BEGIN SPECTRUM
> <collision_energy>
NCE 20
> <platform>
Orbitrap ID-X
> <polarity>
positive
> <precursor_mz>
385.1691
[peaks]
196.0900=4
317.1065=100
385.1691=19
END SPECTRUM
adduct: [M+H]+
neutral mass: 384.1620
candidate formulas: C20H24N4O2S (-0.5 ppm), C18H18F2N8 (-1.1 ppm), C17H30F2O3S2 (+3.6 ppm), C11H25ClN8O5 (-4.7 ppm); 46 CHNOPSFCl formulas within 5 ppm
formula: C20H24N4O2S
groups: amide, pyridine, pyrrolidine, thiazole
smiles: O=C(c1ccc(OC2CCCC2)nc1)N1CC2CN(c3nccs3)CC2C1
name: 2-(cyclopentyloxy)-5-[5-(1,3-thiazol-2-yl)-octahydropyrrolo[3,4-c]pyrrole-2-carbonyl]pyridine
